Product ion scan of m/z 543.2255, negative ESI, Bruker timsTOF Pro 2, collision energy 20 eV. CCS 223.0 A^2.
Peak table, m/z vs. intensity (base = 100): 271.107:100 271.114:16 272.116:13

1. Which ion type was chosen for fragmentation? [2M-H]-
2. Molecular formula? C15H16N2O3
3. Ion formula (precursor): C30H31N4O6-
